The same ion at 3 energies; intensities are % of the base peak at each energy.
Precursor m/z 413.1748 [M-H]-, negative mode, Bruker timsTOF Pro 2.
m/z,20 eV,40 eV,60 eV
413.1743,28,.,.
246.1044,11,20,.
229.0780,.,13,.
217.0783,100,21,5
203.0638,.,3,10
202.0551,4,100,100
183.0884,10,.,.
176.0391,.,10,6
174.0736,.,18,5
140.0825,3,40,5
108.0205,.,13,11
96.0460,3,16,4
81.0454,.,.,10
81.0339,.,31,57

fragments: 246.1044 C13H13FN3O-, 229.0780 C13H10FN2O-, 217.0783 C12H10FN2O-, 203.0638 C11H8FN2O-, 183.0884 C7H11N4O2-, 140.0825 C6H10N3O-, 108.0205 C4H2N3O-, 96.0460 C5H6NO-
formula: C20H23FN6O3
smiles: c1ccc(-c2noc(C3CCCN(C(=O)Nc4cnn(CCOC)c4)C3)n2)cc1F
